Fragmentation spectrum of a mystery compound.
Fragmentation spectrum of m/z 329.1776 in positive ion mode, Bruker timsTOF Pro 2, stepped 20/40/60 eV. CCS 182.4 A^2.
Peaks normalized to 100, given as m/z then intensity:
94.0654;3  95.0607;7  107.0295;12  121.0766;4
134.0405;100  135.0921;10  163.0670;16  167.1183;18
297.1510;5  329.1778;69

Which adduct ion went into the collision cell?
[M+H]+
MolecularFormula:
C18H21FN4O
Compound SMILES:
COCC1CN(Cc2cc(C#N)ccc2F)CC1c1cnn(C)c1
Name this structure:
4-fluoro-3-{[(3S,4R)-3-(methoxymethyl)-4-(1-methyl-1H-pyrazol-4-yl)pyrrolidin-1-yl]methyl}benzonitrile
